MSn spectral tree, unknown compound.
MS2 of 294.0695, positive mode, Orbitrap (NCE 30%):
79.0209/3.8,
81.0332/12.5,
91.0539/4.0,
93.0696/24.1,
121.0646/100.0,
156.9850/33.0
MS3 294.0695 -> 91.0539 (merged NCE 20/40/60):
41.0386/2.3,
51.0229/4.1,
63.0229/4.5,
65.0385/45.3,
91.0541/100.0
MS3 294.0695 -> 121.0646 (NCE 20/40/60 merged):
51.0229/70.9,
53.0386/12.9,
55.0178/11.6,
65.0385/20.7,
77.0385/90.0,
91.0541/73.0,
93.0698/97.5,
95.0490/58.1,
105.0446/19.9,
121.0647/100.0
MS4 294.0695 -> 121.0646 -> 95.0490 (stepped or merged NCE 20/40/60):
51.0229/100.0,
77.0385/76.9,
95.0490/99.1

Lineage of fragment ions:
C15H14ClFNO2+ -(C8H7ClFNO2)-> C7H7+
C15H14ClFNO2+ -(C7H5ClFNO)-> C8H9O+ -(C2H2)-> C6H7O+
Q: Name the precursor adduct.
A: [M+H-H2O]+
Q: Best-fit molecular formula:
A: C15H15ClFNO3
Q: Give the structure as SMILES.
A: CC(O)(CNC(=O)c1c(F)cccc1Cl)Cc1ccco1
